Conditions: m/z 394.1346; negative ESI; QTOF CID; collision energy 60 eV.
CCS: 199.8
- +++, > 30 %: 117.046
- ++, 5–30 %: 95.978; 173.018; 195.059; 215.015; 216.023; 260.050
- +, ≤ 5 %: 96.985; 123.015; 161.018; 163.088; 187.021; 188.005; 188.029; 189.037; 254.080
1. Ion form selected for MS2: [M-H]-
2. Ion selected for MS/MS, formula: C20H20N5O2S-
3. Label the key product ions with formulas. 260.050 C12H10N3O2S-; 216.023 C10H6N3OS-; 173.018 C9H5N2S-; 117.046 C7H5N2-
4. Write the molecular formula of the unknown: C20H21N5O2S
5. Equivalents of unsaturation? 13
6. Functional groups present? amide; thioether; benzene ring; pyridine; pyrazole
7. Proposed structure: c1(SC)cnn(-c2ccccc2)c1NC(=O)c1ccc(C(=O)N(C)C)nc1C
